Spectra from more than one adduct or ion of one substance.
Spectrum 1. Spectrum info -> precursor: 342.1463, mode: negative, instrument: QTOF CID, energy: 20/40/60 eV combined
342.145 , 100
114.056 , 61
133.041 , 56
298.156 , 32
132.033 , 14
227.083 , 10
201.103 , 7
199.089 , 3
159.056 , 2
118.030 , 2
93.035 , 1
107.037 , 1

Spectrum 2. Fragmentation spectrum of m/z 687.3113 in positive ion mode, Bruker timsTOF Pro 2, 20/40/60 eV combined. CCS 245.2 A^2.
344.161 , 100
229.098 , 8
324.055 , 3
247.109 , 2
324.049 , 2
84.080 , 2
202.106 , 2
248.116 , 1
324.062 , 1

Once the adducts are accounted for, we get 343.1536 from 342.1463 as [M-H]-, 343.1520 from 687.3113 as [2M+H]+.
Formula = C18H21N3O4
Fragments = from the [2M+H]+ precursor, 344.161 C18H22N3O4+; 229.098 C13H13N2O2+
Smiles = O=C(O)C1CCCN1C(=O)C1CCN(c2nc3ccccc3o2)CC1
